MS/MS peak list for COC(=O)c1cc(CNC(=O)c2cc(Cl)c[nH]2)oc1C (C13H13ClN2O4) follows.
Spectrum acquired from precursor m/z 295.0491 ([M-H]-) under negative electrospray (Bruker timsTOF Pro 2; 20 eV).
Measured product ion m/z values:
high, > 30 %: 136.041; 168.067; 295.050
mid, 5–30 %: 219.033; 143.002; 141.056; 204.009
low, ≤ 5 %: 99.996; 263.022; 94.029; 253.038
CCS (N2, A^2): 174.8
